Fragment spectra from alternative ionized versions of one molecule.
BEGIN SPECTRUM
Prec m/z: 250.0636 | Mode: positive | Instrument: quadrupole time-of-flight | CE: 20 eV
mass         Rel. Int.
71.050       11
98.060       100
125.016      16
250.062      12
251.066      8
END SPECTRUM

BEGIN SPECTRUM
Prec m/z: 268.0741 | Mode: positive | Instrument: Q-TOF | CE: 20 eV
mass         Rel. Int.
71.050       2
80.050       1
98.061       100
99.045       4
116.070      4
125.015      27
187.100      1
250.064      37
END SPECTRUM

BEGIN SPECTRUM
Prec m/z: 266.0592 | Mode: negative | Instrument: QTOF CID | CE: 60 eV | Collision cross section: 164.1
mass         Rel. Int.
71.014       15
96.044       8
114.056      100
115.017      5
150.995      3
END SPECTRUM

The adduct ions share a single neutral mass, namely 267.0669 from 250.0636 as [M+H-H2O]+, 267.0668 from 268.0741 as [M+H]+, 267.0665 from 266.0592 as [M-H]-.
formula: C13H14ClNO3
fragments: from the [M+H]+ precursor, 250.064 C13H13ClNO2+; 125.015 C7H6Cl+; 116.070 C5H10NO2+; 99.045 C5H7O2+; 98.061 C5H8NO+
smiles: O=C(Cc1cccc(Cl)c1)NC1CC(C(=O)O)C1
